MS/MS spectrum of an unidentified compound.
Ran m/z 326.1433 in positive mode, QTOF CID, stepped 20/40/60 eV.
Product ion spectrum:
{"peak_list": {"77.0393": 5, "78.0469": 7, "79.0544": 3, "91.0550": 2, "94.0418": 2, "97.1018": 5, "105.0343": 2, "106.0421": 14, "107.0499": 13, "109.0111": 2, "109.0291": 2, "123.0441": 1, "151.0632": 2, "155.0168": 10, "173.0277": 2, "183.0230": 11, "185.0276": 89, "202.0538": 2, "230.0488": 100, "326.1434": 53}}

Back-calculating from [M+H]+, 326.1433 - 1.0073 yields a neutral mass of 325.1360 Da.
formula_candidates=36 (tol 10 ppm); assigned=C16H23NO4S; error=+3.8 ppm; rdbe=6
Fragment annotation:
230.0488 C9H12NO4S+, loss of C7H12
185.0276 C8H9O3S+, loss of C8H15NO
155.0168 C7H7O2S+, loss of C9H17NO2
107.0499 C7H7O+, loss of C9H17NO3S
106.0421 C7H6O+, loss of C9H18NO3S
97.1018 C7H13+, loss of C9H11NO4S
78.0469 C6H6+, loss of C10H18NO4S
77.0393 C6H5+, loss of C10H19NO4S; phenyl
Pieces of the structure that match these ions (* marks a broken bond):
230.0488 *NC(=O)COc1ccc(S(C)(=O)=O)cc1
185.0276 *COc1ccc(S(C)(=O)=O)cc1
155.0168 *c1ccc(S(C)(=O)=O)cc1
107.0499 *COc1ccc(*)cc1
Identification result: N-cycloheptyl-2-(4-methanesulfonylphenoxy)acetamide (C16H23NO4S) with SMILES CS(=O)(=O)c1ccc(OCC(=O)NC2CCCCCC2)cc1.
